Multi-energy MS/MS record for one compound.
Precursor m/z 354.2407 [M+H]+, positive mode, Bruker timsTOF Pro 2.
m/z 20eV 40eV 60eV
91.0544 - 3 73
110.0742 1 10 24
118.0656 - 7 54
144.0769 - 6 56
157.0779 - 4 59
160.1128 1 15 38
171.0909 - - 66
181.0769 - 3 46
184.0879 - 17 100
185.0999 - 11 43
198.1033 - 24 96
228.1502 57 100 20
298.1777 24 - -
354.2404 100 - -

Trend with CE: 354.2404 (C19H28N7+) dominant early, 184.0879 (C11H10N3+) dominant late.
Question: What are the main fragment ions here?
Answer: 298.1777 C15H20N7+, 228.1502 C14H18N3+, 198.1033 C12H12N3+, 184.0879 C11H10N3+, 181.0769 C12H9N2+, 171.0909 C11H11N2+, 157.0779 C10H9N2+, 91.0544 C7H7+
Question: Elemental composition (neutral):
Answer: C19H27N7
Question: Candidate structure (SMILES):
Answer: CCCc1c(NCc2nnnn2C(C)(C)C)cnn1-c1ccccc1C
